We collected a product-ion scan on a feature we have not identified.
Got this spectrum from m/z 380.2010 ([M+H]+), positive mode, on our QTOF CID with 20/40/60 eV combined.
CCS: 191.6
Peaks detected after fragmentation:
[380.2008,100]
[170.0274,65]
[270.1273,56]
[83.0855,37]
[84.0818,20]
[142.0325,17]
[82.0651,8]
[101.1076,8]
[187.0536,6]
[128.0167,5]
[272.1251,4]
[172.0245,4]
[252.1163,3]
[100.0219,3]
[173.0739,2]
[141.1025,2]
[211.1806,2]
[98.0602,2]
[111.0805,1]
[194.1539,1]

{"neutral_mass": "379.1930", "fragments": "270.1273 C12H20N3O2S+, 187.0536 C7H11N2O2S+, 170.0274 C7H8NO2S+, 142.0325 C6H8NOS+, 101.1076 C5H13N2+, 84.0818 C5H10N+, 83.0855 C6H11+, 82.0651 C5H8N+", "diagnostic_ions": "84.0818 = tetrahydropyridinium (piperidine type)", "formula": "C19H29N3O3S", "smiles": "O=C(C1CCCCC1)N1CCC(NC(=O)CSc2nc(C)c(C)o2)CC1"}
